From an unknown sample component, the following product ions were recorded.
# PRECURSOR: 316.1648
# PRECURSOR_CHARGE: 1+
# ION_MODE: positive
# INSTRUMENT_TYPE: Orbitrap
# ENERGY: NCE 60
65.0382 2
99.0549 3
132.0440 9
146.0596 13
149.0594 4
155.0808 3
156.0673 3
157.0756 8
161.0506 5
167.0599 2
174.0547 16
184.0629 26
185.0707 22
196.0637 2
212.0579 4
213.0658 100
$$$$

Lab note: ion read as [M+H]+, so M = 316.1648 - 1.0073 = 315.1575 Da.
Within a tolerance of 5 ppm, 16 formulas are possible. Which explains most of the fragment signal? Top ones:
C9H25N5O5S -0.4 ppm, 77%
C11H22N7O2P +0.8 ppm, 77%
C17H21N3O3 -2.4 ppm, 97%
C10H18FN9O2 +2.5 ppm, 87%
C8H23FN7O3P -2.8 ppm, 79%
C17H21N3O3 is favoured by the fragmentation data (-2.4 ppm; RDBE 9).
Assigned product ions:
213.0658 C12H9N2O2+, loss of C5H13NO
212.0579 C12H8N2O2+, loss of C5H14NO
185.0707 C11H9N2O+, loss of C6H13NO2
184.0629 C11H8N2O+, loss of C6H14NO2
157.0756 C10H9N2+, loss of C7H13NO3
146.0596 C9H8NO+, loss of C8H14N2O2
Fragment-to-structure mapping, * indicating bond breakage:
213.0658 *Oc1ccc(Nc2ncccc2C(*)=O)cc1
212.0579 *Oc1ccc(Nc2ncccc2C(*)=O)cc1
185.0707 *Oc1ccc(Nc2ncccc2*)cc1
184.0629 *Oc1ccc(Nc2ncccc2*)cc1
Answer: C17H21N3O3, CCOc1ccc(Nc2ncccc2C(=O)NCC(C)O)cc1
